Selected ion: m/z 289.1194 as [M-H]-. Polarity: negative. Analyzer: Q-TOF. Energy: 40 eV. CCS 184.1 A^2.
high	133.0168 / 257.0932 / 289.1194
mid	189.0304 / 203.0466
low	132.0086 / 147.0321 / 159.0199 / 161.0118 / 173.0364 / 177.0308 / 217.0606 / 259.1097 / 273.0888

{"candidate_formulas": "C15H18N2O4 (+0.1 ppm), C10H19ClN6O2 (+3.0 ppm), C16H14N6 (-4.5 ppm), C13H23O5P (-5.6 ppm); 28 CHNOPSFCl formulas within 10 ppm", "formula": "C15H18N2O4", "fragments": "257.0932 C14H13N2O3-; 203.0466 C10H7N2O3-; 189.0304 C9H5N2O3-; 177.0308 C8H5N2O3-; 133.0168 C7H3NO2-", "smiles": "COC1CCCN(C(=O)c2ccc3oc(=O)[nH]c3c2)CC1"}
